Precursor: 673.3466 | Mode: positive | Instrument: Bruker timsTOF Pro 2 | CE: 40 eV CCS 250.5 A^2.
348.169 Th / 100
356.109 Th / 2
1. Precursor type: [2M+Na]+
2. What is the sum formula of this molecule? C19H23N3O2
3. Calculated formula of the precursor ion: C38H46N6NaO4+
4. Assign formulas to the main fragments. 348.169 C19H23N3NaO2+
